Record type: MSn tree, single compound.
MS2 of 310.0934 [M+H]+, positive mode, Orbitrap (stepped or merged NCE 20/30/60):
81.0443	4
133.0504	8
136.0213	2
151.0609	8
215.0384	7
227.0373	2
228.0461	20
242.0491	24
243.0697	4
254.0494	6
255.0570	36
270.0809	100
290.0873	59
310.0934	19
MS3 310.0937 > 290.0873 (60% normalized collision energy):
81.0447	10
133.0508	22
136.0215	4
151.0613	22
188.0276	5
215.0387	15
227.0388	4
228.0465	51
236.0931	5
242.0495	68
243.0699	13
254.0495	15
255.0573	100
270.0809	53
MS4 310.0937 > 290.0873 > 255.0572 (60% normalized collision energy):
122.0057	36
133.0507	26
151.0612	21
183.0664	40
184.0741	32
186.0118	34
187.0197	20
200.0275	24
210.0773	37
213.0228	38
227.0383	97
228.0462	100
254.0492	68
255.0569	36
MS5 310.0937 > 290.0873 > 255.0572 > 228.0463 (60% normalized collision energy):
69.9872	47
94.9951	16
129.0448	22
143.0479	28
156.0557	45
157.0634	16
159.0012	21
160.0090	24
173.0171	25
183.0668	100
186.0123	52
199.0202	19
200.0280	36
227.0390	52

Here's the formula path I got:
C13H14F2N5S+ -(FH)-> C13H13FN5S+ -(CH4F)-> C12H9N5S+ -(CHN)-> C11H8N4S+
1. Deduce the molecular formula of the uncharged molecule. C13H13F2N5S
2. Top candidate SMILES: c12ncnc(Nc3cnn(C)c3C(F)F)c1cc(CC)s2
3. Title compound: 5-(difluoromethyl)-N-{6-ethylthieno[2,3-d]pyrimidin-4-yl}-1-methyl-1H-pyrazol-4-amine
